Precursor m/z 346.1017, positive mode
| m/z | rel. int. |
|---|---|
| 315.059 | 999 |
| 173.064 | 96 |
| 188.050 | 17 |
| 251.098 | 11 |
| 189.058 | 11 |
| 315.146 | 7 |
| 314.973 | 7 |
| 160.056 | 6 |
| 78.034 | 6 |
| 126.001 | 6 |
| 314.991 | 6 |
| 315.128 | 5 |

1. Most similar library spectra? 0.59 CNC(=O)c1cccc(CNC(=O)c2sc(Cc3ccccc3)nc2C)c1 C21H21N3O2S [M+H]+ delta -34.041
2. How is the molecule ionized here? [M+H]+
3. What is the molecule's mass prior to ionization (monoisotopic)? 345.0947
4. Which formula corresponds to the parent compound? C17H16FN3O2S
5. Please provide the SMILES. CNCc1cc(-c2ccccc2F)n(S(=O)(=O)c2cccnc2)c1
6. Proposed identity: Vonoprazan
7. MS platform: Orbitrap ID-X
8. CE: NCE 15
